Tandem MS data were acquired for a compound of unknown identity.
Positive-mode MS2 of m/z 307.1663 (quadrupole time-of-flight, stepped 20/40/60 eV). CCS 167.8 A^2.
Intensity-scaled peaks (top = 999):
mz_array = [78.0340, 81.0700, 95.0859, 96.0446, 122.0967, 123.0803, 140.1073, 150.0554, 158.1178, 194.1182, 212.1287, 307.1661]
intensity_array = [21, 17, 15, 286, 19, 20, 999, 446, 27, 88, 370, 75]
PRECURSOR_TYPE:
[M+H]+
From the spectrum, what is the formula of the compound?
C16H22N2O4
Tentative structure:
O=C(O)CCC1CCCCN1C(=O)CCn1ccccc1=O
